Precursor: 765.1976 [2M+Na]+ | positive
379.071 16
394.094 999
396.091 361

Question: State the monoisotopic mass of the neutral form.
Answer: 371.1037
Question: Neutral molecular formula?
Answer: C19H18ClN3O3
Question: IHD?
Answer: 12
Question: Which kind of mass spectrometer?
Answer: Bruker timsTOF Pro 2
Question: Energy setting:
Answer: 60 eV
Question: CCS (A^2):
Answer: 267.1
